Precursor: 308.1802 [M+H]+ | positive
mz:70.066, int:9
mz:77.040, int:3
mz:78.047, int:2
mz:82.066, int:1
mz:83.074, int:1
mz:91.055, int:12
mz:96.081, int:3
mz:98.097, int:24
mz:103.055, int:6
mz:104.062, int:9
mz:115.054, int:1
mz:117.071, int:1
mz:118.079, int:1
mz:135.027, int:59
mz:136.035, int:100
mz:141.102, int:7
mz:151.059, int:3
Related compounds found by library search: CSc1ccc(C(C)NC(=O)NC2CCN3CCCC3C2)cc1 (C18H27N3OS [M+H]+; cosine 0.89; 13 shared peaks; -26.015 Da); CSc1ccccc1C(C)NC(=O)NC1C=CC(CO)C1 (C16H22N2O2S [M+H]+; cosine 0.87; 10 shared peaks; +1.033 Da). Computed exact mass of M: 307.1718. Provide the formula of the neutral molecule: C16H25N3OS. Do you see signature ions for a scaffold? 91.055 = benzyl/tropylium; 77.040 = phenyl. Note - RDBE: 6. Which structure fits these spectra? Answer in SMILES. CSc1ccccc1C(C)NC(=O)NC1CCN(C)CC1. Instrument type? Bruker timsTOF Pro 2. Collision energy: 60 eV. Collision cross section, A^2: 173.0.
